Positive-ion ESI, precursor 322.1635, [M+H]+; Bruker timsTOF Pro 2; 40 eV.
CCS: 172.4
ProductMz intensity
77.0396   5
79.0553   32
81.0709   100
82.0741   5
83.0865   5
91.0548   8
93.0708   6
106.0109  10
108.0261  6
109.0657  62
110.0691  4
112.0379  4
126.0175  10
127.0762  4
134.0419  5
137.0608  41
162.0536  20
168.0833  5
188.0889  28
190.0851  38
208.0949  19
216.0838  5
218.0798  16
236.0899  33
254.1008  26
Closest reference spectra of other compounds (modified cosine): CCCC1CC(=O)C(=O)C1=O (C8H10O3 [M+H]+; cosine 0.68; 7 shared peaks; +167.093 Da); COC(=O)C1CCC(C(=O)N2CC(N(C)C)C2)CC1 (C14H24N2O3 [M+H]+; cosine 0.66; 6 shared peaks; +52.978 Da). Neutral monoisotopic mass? 321.1552. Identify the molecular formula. C15H22F3NO3. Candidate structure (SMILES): O=C(O)C1CCC(C(=O)N(CC2CCC2)CC(F)(F)F)CC1. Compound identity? (1r,4r)-4-[(cyclobutylmethyl)(2,2,2-trifluoroethyl)carbamoyl]cyclohexane-1-carboxylic acid.
